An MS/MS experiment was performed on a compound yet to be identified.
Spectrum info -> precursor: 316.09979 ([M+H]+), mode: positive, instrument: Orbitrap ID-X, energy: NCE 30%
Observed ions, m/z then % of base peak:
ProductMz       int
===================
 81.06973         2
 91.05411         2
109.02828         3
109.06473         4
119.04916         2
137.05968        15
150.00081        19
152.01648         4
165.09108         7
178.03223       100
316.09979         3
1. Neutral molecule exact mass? 315.0929
2. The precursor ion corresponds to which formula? C17H18NO3S+
3. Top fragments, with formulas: 178.03223 C9H8NOS+; 165.09108 C10H13O2+; 152.01648 C7H6NOS+; 150.00081 C7H4NOS+; 137.05968 C8H9O2+; 109.06473 C7H9O+; 109.02828 C6H5O2+
4. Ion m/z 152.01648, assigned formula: C7H6NOS+
5. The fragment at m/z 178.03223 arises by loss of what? C8H10O2
6. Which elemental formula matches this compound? C17H17NO3S
7. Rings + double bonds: 10
8. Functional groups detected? thioether, benzene ring
9. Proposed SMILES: CCOc1ccc(OCCSc2nc3ccccc3o2)cc1
10. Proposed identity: 2-[2-(4-Ethoxy-phenoxy)-ethylsulfanyl]-benzooxazole
